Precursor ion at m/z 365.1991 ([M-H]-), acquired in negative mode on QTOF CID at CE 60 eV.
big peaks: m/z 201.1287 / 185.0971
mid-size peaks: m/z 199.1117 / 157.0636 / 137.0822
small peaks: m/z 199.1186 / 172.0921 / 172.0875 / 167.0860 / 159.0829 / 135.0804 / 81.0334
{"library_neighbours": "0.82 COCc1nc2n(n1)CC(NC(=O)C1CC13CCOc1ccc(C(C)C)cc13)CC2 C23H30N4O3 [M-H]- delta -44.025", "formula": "C21H26N4O2", "fragments": "201.1287 C14H17O-, 199.1117 C14H15O-, 185.0971 C13H13O-, 157.0636 C11H9O-, 137.0822 C6H9N4-", "rdbe": "11", "smiles": "CC(C)c1ccc2c(c1)C1(CCO2)CC1C(=O)NC1CCc2ncnn2C1"}
